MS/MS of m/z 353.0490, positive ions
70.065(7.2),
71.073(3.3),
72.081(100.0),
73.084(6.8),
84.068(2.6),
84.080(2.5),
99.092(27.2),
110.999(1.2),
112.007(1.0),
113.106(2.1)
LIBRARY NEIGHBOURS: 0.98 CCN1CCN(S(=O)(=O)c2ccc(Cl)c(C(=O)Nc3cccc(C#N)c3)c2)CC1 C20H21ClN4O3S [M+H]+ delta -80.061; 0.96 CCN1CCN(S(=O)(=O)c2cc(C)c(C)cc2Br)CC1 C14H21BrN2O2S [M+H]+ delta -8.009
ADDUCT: [M+H]+
FORMULA: C13H18Cl2N2O3S
FRAGMENTS: 99.092 C5H11N2+, 72.081 C4H10N+, 71.073 C4H9N+, 70.065 C4H8N+
RDBE: 5
SMILES: CCN1CCN(S(=O)(=O)c2ccc(Cl)c(Cl)c2OC)CC1
INSTRUMENT: Bruker timsTOF Pro 2
COLLISION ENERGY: 60 eV
CCS: 174.6
